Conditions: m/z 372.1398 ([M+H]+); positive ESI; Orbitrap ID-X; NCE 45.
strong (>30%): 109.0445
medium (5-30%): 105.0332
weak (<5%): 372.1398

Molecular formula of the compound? C24H18FNO2
Inferred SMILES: O=C(c1ccccc1)c1cn(Cc2ccccc2F)c2ccc(C)cc2c1=O
